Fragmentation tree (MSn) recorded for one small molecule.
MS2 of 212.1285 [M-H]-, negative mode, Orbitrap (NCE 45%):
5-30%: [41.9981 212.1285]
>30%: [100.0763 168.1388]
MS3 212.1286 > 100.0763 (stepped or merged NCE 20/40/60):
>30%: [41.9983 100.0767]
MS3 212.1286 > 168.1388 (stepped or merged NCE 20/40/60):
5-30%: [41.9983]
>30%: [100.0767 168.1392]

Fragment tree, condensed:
C11H18NO3- -(C6H8O2)-> C5H10NO-
C11H18NO3- -(CO2)-> C10H18NO-
- Based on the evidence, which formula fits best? C11H19NO3
- Propose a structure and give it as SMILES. CC(C)(C)C(=O)N1CCC(C(=O)O)CC1
